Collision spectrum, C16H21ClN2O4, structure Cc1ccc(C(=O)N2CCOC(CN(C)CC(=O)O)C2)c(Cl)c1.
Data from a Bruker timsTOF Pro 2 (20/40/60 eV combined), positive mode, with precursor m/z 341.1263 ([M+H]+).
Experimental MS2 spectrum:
153.0111,100
341.1265,73
125.0157,29
128.0712,11
252.0789,9
295.1214,6
89.0392,6
99.0000,3
CCS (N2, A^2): 174.5
